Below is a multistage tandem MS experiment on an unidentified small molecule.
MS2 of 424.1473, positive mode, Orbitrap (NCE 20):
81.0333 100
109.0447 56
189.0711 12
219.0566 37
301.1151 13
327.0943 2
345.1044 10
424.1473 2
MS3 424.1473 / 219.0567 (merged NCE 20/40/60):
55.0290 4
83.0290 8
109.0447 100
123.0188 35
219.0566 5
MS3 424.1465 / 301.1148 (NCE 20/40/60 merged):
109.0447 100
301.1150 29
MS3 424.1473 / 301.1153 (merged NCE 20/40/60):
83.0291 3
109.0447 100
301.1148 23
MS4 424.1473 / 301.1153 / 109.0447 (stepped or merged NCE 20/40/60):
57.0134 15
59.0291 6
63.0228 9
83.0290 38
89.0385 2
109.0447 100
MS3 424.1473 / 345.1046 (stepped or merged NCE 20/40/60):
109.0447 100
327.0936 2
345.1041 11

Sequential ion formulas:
C23H20F2N3O3+, minus C12H12FNO gives C11H8FN2O2+
C23H20F2N3O3+, minus C6H5NO2 gives C17H15F2N2O+, minus C10H9FN2O gives C7H6F+
adduct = [M+H]+
formula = C23H19F2N3O3
smiles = O=C(NCc1ccco1)c1cn(Cc2ccc(F)cc2)nc1OCc1ccc(F)cc1
